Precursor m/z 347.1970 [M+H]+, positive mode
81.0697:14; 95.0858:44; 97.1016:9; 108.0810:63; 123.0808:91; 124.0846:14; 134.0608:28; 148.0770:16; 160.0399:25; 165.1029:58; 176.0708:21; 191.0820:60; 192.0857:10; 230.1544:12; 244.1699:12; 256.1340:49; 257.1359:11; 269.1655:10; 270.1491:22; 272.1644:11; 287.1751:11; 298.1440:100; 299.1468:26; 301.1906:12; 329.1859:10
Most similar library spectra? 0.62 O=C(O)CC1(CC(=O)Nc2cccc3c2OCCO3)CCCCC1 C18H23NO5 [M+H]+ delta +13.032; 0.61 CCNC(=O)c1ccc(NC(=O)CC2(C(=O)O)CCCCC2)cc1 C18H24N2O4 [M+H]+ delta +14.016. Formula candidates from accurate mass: C11H28ClFN6O3 (+0.5 ppm), C19H26N2O4 (+1.3 ppm), C17H31O5P (-3.4 ppm); 39 CHNOPSFCl formulas within 10 ppm. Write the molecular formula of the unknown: C19H26N2O4. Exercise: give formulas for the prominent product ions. 298.1440 C18H20NO3+, 256.1340 C16H18NO2+, 191.0820 C10H11N2O2+, 165.1029 C9H13N2O+, 134.0608 C8H8NO+, 123.0808 C8H11O+, 108.0810 C7H10N+, 95.0858 C7H11+. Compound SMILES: c1(C)ccc(C(=O)NC)cc1NC(=O)CC1(CC(=O)O)CCCCC1. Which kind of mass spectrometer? Bruker timsTOF Pro 2. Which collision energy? 40 eV. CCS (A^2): 186.2.
